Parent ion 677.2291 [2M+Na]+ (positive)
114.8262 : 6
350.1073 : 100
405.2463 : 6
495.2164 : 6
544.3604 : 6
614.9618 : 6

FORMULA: C15H16F3N3O2
RDBE: 8
INSTRUMENT: Bruker timsTOF Pro 2
COLLISION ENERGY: stepped 20/40/60 eV
CCS: 232.5
